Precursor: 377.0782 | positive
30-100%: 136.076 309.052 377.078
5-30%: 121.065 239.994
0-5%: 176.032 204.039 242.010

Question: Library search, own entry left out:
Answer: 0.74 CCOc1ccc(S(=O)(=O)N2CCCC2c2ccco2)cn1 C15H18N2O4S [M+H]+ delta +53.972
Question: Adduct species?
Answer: [M+H]+
Question: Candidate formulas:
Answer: C15H15F3N2O4S (+1.2 ppm), C10H22ClN4O5PS (-7.4 ppm), C13H23ClFO5PS (+8.7 ppm); 177 CHNOPSFCl formulas within 10 ppm
Question: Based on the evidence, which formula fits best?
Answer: C15H15F3N2O4S
Question: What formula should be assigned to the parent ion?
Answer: C15H16F3N2O4S+
Question: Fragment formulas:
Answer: 309.052 C11H12F3N2O3S+, 239.994 C7H5F3NO3S+, 136.076 C8H10NO+, 121.065 C8H9O+
Question: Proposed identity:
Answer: 5-{[2-(furan-2-yl)pyrrolidin-1-yl]sulfonyl}-2-(2,2,2-trifluoroethoxy)pyridine
Question: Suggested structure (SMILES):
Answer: O=S(=O)(c1ccc(OCC(F)(F)F)nc1)N1CCCC1c1ccco1
Question: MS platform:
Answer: Bruker timsTOF Pro 2
Question: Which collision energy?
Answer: 20 eV
Question: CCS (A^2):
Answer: 177.0
